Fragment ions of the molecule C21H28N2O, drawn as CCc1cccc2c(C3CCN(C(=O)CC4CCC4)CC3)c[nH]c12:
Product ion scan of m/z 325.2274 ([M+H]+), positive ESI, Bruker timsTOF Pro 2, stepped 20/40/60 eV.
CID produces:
STRONG (30-100%): 325.2278 [C21H29N2O+], 229.1709 [C15H21N2+]. MEDIUM (5-30%): 84.0816 [C5H10N+], 171.1049 [C12H13N+], 156.0816 [C11H10N+], 158.0975 [C11H12N+]. WEAK (0-5%): 227.1187 [C14H15N2O+], 184.1121 [C13H14N+], 212.1438 [C15H18N+], 134.0970 [C9H12N+], 182.0967 [C13H12N+], 143.0750 [C10H9N+].
CCS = 189.7
